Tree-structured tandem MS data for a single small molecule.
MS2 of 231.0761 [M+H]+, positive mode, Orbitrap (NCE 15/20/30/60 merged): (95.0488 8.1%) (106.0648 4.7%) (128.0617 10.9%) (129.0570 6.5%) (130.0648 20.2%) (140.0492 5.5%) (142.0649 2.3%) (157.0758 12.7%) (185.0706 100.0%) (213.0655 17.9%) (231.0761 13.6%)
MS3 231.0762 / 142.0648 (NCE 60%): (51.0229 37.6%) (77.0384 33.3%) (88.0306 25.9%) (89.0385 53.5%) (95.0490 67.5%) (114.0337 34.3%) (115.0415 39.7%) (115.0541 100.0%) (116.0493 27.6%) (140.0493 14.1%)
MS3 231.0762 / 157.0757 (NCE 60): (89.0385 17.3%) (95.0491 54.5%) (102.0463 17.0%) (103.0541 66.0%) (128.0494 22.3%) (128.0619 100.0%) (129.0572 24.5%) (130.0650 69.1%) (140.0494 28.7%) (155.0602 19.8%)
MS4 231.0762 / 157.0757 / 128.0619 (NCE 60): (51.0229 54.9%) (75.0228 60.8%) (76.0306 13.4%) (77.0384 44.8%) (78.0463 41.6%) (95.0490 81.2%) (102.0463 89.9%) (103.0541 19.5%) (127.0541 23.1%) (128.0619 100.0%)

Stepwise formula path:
C12H11N2O3+, minus C2H2O3 gives C10H9N2+, minus HN2 gives C10H8+
{"formula": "C12H10N2O3", "smiles": "O=C(O)Cn1nc(-c2ccccc2)ccc1=O"}
